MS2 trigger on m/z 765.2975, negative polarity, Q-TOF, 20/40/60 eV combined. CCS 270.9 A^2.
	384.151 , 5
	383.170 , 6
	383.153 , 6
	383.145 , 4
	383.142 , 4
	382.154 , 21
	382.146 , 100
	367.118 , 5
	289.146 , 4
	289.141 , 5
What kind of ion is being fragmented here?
[2M-H]-
State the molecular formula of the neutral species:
C17H25N3O5S
